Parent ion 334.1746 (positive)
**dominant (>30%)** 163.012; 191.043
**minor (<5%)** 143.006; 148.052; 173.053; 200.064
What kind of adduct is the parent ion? [M+H]+. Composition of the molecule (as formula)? C15H22F3N3O2. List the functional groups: amide; pyrazole; trifluoromethyl. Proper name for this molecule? 4-[1-ethyl-3-(trifluoromethyl)-1H-pyrazole-4-carbonyl]-2-(propan-2-yl)-1,4-oxazepane. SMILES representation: CCn1cc(C(=O)N2CCCOC(C(C)C)C2)c(C(F)(F)F)n1. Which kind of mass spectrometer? Bruker timsTOF Pro 2. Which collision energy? 40 eV. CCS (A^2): 171.6.
